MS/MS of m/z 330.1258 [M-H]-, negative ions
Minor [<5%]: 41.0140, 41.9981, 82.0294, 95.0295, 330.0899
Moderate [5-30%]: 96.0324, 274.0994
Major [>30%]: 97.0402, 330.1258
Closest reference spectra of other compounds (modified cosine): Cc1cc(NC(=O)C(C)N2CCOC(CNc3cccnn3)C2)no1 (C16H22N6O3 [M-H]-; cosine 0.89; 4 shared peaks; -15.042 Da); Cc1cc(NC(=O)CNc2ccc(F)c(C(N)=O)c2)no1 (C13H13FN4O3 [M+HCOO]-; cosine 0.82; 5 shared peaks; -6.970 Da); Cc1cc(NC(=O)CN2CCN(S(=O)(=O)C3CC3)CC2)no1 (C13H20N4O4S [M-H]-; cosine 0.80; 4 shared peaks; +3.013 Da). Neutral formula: C17H18FN3O3. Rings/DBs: 10. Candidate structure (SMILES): Cc1cc(NC(=O)C2CCN(C(=O)c3ccccc3F)CC2)no1. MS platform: Orbitrap ID-X. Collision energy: merged NCE 20/30/60.
